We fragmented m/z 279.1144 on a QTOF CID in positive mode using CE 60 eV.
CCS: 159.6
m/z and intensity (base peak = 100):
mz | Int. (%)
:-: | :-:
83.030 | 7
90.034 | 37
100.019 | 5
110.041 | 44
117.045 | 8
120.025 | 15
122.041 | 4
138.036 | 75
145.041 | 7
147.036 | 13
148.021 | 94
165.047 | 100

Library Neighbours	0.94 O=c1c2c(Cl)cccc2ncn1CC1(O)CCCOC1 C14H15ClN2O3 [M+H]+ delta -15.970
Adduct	[M+H]+
Candidate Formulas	C14H15FN2O3 (+1.6 ppm), C11H16F2N2O4 (-2.5 ppm), C10H19F4O2P (+4.5 ppm), C12H15ClN6 (+8.8 ppm), C7H18N8S2 (-8.8 ppm); 29 CHNOPSFCl formulas within 10 ppm
Formula	C14H15FN2O3
Smiles	O=c1c2c(F)cccc2ncn1CC1(O)CCCOC1
Name	5-fluoro-3-[(3-hydroxyoxan-3-yl)methyl]-3,4-dihydroquinazolin-4-one
